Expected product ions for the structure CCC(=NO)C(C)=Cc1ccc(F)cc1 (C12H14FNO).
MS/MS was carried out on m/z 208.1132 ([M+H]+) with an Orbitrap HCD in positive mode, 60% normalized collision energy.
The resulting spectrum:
above 30% of base peak: 190.1028	176.0872	175.0794	162.0714	161.0636	135.0604	133.0448	115.0542	113.0397	109.0448	56.0495
